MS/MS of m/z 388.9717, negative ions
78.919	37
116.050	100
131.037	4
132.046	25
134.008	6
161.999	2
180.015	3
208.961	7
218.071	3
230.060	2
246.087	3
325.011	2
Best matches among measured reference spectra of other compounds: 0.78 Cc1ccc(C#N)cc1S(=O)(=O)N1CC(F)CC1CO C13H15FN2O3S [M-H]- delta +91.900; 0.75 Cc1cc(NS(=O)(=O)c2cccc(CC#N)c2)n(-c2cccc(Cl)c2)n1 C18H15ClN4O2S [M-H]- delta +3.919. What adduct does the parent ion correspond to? [M-H]-. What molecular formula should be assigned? C15H11BrN4O2S. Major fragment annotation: 134.008 C7H4NS-, 116.050 C8H6N-, 78.919 Br-. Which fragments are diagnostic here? 78.919 = bromide. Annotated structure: c12cc(Br)ccc1[nH]c(NS(=O)(=O)c1ccc(C#N)cc1C)n2. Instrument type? Bruker timsTOF Pro 2. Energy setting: 60 eV. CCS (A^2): 179.3.
